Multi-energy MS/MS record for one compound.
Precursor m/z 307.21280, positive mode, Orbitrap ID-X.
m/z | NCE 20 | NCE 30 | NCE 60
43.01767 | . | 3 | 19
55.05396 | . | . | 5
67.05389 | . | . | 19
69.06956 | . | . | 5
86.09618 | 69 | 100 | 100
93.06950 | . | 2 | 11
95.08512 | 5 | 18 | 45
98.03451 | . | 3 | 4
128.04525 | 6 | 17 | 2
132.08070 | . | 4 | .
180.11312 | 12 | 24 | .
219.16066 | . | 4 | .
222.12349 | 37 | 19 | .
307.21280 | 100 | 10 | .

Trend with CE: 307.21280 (C16H27N4O2+) dominant early, 86.09618 (C5H12N+) dominant late.
ADDUCT	[M+H]+
FRAGMENTS	222.12349 C11H16N3O2+, 180.11312 C9H14N3O+, 128.04525 C4H6N3O2+, 95.08512 C7H11+, 93.06950 C7H9+, 86.09618 C5H12N+, 67.05389 C5H7+, 43.01767 C2H3O+
FORMULA	C16H26N4O2
SMILES	Cc1nc(C(=O)NCC2(N3CCCCC3)CCCCC2)no1
